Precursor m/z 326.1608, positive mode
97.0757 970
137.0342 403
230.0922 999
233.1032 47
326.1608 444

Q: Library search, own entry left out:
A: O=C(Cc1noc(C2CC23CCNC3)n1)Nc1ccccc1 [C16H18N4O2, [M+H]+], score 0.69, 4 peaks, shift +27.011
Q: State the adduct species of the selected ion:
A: [M+H]+
Q: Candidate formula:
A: C17H19N5O2
Q: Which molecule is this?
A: 4-(1,3-dimethyl-1H-pyrazol-4-yl)-6-methyl-2-oxo-N-phenyl-1,2,3,4-tetrahydro-5-pyrimidinecarboxamide
Q: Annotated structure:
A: CC1=C(C(=O)Nc2ccccc2)C(c2cn(C)nc2C)NC(=O)N1
Q: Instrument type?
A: Orbitrap ID-X
Q: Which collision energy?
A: 20% (normalized)
